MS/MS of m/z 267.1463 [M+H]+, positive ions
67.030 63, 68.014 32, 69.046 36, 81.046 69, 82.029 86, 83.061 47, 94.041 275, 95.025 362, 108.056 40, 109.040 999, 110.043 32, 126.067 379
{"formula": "C12H18N4O3", "groups": "methoxy, urea, pyrimidine", "smiles": "COc1nccc(NC(=O)NCC2CCOCC2)n1", "instrument": "Bruker timsTOF Pro 2", "collision_energy": "60 eV"}
